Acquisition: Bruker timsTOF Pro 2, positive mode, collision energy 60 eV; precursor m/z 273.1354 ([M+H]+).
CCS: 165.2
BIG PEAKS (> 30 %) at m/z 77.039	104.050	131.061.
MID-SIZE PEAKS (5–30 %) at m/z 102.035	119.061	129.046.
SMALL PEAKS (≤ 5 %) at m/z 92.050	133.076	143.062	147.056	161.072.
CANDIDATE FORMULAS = C14H16N4O2 (+2.9 ppm), C14H24OS2 (+4.7 ppm), C11H20N4O2S (-9.5 ppm); 19 CHNOPSFCl formulas within 10 ppm
FORMULA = C14H16N4O2
RDBE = 9
SMILES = c1ccc2nc(CO)n(Cc3nc(C(C)C)no3)c2c1
NAME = (1-{[3-(propan-2-yl)-1,2,4-oxadiazol-5-yl]methyl}-1H-1,3-benzodiazol-2-yl)methanol
